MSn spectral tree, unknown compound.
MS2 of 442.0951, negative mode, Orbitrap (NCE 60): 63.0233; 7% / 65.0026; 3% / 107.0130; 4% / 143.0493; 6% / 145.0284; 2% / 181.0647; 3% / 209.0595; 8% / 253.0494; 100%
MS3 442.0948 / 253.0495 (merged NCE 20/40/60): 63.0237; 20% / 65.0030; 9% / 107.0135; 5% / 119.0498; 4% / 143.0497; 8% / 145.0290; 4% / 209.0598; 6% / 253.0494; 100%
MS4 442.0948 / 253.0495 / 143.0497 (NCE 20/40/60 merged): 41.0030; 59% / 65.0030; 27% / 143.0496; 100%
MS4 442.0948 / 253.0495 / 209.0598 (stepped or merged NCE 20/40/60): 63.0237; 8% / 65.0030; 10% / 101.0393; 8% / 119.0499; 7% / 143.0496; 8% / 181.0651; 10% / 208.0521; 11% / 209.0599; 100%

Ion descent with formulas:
C22H20NO7S-, minus C7H11NO3S gives C15H9O4-, minus CO2 gives C14H9O2-
Q: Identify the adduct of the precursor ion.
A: [M-H]-
Q: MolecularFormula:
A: C22H21NO7S
Q: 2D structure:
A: CSCCC(NC(=O)COc1cc(O)c2c(=O)cc(-c3ccccc3)oc2c1)C(=O)O
